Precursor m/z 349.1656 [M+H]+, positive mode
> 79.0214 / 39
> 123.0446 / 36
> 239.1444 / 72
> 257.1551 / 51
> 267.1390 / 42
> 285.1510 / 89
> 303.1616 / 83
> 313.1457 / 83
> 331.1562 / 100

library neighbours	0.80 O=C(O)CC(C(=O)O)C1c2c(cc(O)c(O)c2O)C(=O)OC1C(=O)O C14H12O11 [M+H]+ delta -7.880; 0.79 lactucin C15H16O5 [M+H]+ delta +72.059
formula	C19H24O6
neutral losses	H2O (water) to 331.1562, H4O2 (two waters) to 313.1457, CH2O2 (formic acid (or H2O + CO)) to 303.1616
np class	Terpenoids; Triterpenoids
smiles	CC1=CC(=O)C(O)C2(C)C1CC(=O)C1(C)C3C(=O)OC(C3C)C(O)C12
name	Eurycomalactone
reported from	Eurycoma longifolia
instrument	Orbitrap ID-X
collision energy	NCE 30
